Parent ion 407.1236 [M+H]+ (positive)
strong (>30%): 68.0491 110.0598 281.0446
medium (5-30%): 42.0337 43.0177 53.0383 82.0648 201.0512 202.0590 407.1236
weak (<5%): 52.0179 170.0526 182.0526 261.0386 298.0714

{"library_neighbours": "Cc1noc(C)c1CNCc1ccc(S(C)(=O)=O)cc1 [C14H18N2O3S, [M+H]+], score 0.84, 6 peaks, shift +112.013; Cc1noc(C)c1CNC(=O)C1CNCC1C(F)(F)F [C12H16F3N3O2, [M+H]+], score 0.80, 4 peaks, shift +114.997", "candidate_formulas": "C20H20F2N2O3S (+0.1 ppm), C13H24ClFN2O9 (+2.2 ppm), C23H14N6O2 (-3.7 ppm); 100 CHNOPSFCl formulas within 5 ppm", "formula": "C20H20F2N2O3S", "fragments": "281.0446 C14H11F2O2S+, 202.0590 C13H8F2+, 110.0598 C6H8NO+, 82.0648 C5H8N+, 68.0491 C4H6N+", "smiles": "Cc1noc(C)c1CNC(c1cccc(S(C)(=O)=O)c1)c1cc(F)ccc1F", "instrument": "Orbitrap ID-X", "collision_energy": "merged NCE 15/20/30/60"}
